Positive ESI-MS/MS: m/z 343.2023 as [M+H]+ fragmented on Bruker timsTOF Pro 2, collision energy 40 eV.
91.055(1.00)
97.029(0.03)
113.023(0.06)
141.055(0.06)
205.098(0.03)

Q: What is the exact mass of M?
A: 342.1943
Q: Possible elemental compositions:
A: C20H26N2O3 (+2.0 ppm), C10H27FN8O2S (-3.4 ppm), C15H26F4N2O2 (+5.8 ppm); 40 CHNOPSFCl formulas within 10 ppm
Q: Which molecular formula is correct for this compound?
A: C20H26N2O3
Q: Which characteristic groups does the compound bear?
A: ester, amide, tertiary amine, benzene ring, pyrrolidine
Q: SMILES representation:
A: CCOC(=O)C1(C(=O)N2CC3CN(Cc4ccccc4)CC3C2)CC1
